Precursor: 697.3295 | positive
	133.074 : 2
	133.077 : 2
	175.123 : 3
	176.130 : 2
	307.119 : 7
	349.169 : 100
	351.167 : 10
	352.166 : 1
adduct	[2M+H]+
formula	C17H24N4O2S
groups	tertiary amine, aniline nitrogen, sulfonamide, benzene ring, imidazole
smiles	CC(C)N1Cc2cccc(NS(=O)(=O)c3cn(C(C)C)cn3)c2C1
instrument	Bruker timsTOF Pro 2
collision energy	20/40/60 eV combined
ccs	257.2
